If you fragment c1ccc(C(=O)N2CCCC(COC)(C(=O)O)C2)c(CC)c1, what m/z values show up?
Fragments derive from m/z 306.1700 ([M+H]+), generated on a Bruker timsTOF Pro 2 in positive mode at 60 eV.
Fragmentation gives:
77.0396 55 C6H5+
79.0549 53 C6H7+
91.0546 5 C7H7+
103.0550 48 C8H7+
105.0704 100 C8H9+
115.0548 27 C9H7+
133.0661 37 C9H9O+
Collision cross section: 166.2
